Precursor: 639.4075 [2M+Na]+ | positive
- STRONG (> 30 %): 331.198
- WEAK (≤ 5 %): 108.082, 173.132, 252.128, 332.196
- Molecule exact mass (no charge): 308.2100
- Formula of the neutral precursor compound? C17H28N2O3
- Putative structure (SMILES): CCCC1(CO)CCN(CC(=O)N(C)Cc2ccc(C)o2)C1
- MS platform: Bruker timsTOF Pro 2
- Collision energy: stepped 20/40/60 eV
